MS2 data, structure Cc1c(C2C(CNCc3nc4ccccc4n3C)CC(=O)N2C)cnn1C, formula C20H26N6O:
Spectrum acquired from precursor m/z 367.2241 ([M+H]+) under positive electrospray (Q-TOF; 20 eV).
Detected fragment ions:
[367.225, 100.0] <C20H27N6O+> | [174.103, 73.0] <C10H12N3+> | [145.076, 23.7] <C9H9N2+> | [110.060, 19.9] <C6H8NO+> | [162.103, 18.1] <C9H12N3+> | [336.182, 10.3] <C19H22N5O+> | [206.129, 9.5] <C11H16N3O+> | [133.076, 3.6] <C8H9N2+> | [271.155, 3.2] <C15H19N4O+>
Ion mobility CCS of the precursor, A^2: 192.8
